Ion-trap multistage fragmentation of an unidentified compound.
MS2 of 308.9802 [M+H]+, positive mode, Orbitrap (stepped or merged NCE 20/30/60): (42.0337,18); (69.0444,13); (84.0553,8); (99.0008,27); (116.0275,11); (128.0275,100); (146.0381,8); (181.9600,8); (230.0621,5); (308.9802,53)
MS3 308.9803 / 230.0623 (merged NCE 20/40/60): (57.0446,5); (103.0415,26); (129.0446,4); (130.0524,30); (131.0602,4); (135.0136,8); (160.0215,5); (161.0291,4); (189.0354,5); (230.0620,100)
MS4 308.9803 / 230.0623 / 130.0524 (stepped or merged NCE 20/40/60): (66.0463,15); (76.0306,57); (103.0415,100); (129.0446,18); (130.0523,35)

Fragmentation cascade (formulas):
C11H10BrN4S+, minus Br gives C11H10N4S+
Composition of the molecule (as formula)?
C11H9BrN4S
Give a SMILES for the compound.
Cc1nnc2n1N=C(c1ccc(Br)cc1)CS2
